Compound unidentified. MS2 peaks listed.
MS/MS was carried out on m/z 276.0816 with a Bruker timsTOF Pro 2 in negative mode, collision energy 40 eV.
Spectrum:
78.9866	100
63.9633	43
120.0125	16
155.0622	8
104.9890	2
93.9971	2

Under [M-H]-, neutral M equals 276.0816 + 1.0073 = 277.0889 Da.
Against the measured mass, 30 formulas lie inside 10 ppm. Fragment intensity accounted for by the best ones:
C13H15N3O2S +1.4 ppm, 100%
C10H16FN3O3S -2.8 ppm, 100%
C11H20NO3PS -4.6 ppm, 100%
Candidate C13H15N3O2S preferred (+1.4 ppm, RDBE 8); candidates such as C10H16FN3O3S achieve the same coverage only with more heteroatom kinds.
Which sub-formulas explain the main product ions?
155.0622 C10H7N2-, loss of C3H7NO2S
120.0125 C3H6NO2S-, loss of C10H8N2
78.9866 CH3O2S-, loss of C12H11N3
63.9633 O2S-, loss of C13H14N3
Each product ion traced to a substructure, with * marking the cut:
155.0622 *c1ccc(-c2cncnc2)cc1
120.0125 *C(C)NS(C)(=O)=O
78.9866 *S(C)(=O)=O
Spectrum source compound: CC(NS(C)(=O)=O)c1ccc(-c2cncnc2)cc1, C13H15N3O2S.
